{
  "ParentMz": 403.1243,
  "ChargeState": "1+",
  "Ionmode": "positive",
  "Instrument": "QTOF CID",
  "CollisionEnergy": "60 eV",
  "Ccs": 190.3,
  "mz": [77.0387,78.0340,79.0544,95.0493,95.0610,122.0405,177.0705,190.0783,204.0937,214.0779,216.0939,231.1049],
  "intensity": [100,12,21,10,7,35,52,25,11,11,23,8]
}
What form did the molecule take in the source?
[M+H]+
Monoisotopic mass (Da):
402.1162
What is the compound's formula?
C19H19FN4O3S
Annotate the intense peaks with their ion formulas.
216.0939 C12H11FN3+, 214.0779 C12H9FN3+, 204.0937 C11H11FN3+, 190.0783 C10H9FN3+, 95.0493 C6H7O+, 79.0544 C6H7+, 77.0387 C6H5+
Compound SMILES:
COc1ccccc1S(=O)(=O)NC1CCc2nnc(-c3ccc(F)cc3)n2C1
